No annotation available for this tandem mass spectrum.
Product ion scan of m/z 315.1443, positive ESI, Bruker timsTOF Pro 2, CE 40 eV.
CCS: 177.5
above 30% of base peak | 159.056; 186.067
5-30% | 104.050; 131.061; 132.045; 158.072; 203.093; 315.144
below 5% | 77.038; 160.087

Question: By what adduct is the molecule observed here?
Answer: [M+H]+
Question: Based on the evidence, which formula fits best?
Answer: C16H18N4O3
Question: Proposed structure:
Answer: Cc1cc(-n2cncn2)ccc1C(=O)NC1CCC(C(=O)O)C1
Question: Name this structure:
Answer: (1S,3R)-3-[2-methyl-4-(1H-1,2,4-triazol-1-yl)benzamido]cyclopentane-1-carboxylic acid
